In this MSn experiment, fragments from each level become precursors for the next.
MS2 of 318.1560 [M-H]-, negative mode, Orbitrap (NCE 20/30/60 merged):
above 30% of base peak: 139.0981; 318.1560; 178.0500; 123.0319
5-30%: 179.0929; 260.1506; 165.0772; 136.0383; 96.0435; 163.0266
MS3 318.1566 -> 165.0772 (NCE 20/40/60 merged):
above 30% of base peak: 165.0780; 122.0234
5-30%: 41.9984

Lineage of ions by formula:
C15H20N5O3- -(C8H11NO2)-> C7H9N4O-
Q: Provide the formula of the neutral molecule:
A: C15H21N5O3
Q: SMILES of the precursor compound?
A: COc1cn(CC(=O)Nc2n[nH]c(CC(C)C)n2)c(C)cc1=O
